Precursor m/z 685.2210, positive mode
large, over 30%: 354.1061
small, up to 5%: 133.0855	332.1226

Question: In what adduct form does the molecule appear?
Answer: [2M+Na]+
Question: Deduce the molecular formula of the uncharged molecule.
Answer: C14H19F2N3O2S
Question: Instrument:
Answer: Bruker timsTOF Pro 2
Question: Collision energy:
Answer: 20 eV
Question: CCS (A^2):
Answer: 252.3
